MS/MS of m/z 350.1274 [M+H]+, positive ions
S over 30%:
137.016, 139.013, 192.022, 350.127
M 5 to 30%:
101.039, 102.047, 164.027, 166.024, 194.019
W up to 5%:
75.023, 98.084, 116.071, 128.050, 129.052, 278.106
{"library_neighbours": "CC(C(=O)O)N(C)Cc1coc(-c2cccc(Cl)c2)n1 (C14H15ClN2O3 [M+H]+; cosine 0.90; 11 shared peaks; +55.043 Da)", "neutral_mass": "349.1193", "candidate_formulas": "C17H20ClN3O3 (+2.3 ppm), C12H18ClF2N7O (-8.1 ppm), C15H19F4N3S (-9.9 ppm); 81 CHNOPSFCl formulas within 10 ppm", "formula": "C17H20ClN3O3", "fragments": "192.022 C10H7ClNO+; 164.027 C9H7ClN+", "smiles": "COCC(=O)N1CCN(Cc2coc(-c3cccc(Cl)c3)n2)CC1", "instrument": "Bruker timsTOF Pro 2", "collision_energy": "20/40/60 eV combined", "ccs": "188.2"}
